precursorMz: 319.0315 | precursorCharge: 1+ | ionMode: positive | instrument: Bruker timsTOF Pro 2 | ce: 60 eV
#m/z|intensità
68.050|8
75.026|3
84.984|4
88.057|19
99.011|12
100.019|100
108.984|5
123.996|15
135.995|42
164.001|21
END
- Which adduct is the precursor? [M+H]+
- Theoretical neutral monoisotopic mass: 318.0241
- What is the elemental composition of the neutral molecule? C12H12ClFN2O3S
- Key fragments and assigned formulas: 135.995 C7H3ClN+; 108.984 C6H2Cl+; 88.057 C4H7FN+; 68.050 C4H6N+
- Which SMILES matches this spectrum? N#Cc1ccc(S(=O)(=O)N2CC(F)CC2CO)c(Cl)c1
